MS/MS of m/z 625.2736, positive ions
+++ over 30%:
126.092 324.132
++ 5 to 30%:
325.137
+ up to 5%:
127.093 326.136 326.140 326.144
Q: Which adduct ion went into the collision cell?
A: [2M+Na]+
Q: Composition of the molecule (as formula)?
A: C16H19N3O3
Q: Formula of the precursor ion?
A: C32H38N6NaO6+
Q: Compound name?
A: 2-(2-oxopiperidin-1-yl)ethyl 1-methyl-1H-1,3-benzodiazole-5-carboxylate
Q: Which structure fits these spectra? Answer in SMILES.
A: Cn1cnc2cc(C(=O)OCCN3CCCCC3=O)ccc21
Q: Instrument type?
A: Bruker timsTOF Pro 2
Q: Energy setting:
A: stepped 20/40/60 eV
Q: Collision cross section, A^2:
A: 246.5
